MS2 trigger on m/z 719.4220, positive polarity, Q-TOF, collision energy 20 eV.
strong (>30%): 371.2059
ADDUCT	[2M+Na]+
NEUTRAL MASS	348.2161
FORMULA	C18H28N4O3
FRAGMENTS	371.2059 C18H28N4NaO3+
